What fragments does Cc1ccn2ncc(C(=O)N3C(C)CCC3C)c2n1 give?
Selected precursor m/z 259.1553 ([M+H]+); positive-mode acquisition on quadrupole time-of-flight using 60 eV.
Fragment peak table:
strong (>30%): 160.051 105.045 132.056
medium (5-30%): 78.034 93.045 117.032
weak (<5%): 130.040 91.029 131.048 103.029
